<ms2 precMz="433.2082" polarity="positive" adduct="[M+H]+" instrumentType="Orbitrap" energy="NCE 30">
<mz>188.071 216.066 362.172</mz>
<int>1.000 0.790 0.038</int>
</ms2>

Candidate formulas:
C21H28N4O6 (+0.1 ppm), C16H35Cl2FN6S (+1.0 ppm), C24H33ClN2OS (+1.6 ppm), C22H35ClFO3P (+3.0 ppm); 68 CHNOPSFCl formulas within 5 ppm
Which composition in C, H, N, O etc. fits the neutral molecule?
C21H28N4O6
Propose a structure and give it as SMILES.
NC(C)C(=O)NC(CCCCNC(=O)Cc1c(C)c2ccc(N)cc2oc1=O)C(=O)O
Identify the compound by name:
D-Ala-Lys-AMCA
